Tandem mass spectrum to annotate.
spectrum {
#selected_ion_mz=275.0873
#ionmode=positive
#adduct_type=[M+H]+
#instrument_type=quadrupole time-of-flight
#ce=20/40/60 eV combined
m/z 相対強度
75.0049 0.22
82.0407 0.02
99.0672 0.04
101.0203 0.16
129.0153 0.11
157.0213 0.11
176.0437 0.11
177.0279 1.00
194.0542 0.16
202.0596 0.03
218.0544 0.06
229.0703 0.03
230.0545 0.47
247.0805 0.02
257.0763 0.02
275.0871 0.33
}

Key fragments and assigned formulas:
194.0542 C6H7F3N3O+; 177.0279 C6H4F3N2O+; 176.0437 C6H5F3N3+; 157.0213 C6H3F2N2O+; 99.0672 C3H7N4+
What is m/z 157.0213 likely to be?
C6H3F2N2O+
Molecular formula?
C9H9F3N6O
RDBE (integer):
7
Compound:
4-methyl-N-[(1H-1,2,3-triazol-4-yl)methyl]-3-(trifluoromethyl)-1H-pyrazole-5-carboxamide
Connectivity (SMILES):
Cc1c(C(F)(F)F)n[nH]c1C(=O)NCc1c[nH]nn1
